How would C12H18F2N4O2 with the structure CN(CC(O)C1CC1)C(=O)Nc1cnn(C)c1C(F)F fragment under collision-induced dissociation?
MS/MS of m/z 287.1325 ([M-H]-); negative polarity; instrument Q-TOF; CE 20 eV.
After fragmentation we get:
Product m/z;int %;Ion
120.057;17;
122.035;66;C5H4N3O-
126.048;30;
134.036;5;C6H4N3O-
146.053;25;C5H6F2N3-
172.032;11;
177.074;11;
247.120;80;C12H15N4O2-
287.132;100;C12H17F2N4O2-
